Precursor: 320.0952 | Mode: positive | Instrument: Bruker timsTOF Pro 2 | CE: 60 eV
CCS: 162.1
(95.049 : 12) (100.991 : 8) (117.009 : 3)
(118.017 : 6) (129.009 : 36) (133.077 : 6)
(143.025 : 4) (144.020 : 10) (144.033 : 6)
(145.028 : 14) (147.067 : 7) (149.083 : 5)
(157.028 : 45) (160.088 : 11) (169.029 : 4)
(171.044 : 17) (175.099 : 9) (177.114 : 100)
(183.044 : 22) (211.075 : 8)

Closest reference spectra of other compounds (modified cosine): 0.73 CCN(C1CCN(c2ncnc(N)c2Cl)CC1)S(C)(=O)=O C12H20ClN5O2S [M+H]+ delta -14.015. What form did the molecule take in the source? [M+H]+. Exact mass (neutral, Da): 319.0870. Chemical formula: C11H18ClN5O2S. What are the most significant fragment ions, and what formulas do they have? 211.075 C9H12ClN4+, 183.044 C7H8ClN4+, 177.114 C9H13N4+, 175.099 C9H11N4+, 160.088 C9H10N3+. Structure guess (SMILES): CS(=O)(=O)NCC1CCCN(c2ncnc(N)c2Cl)C1.
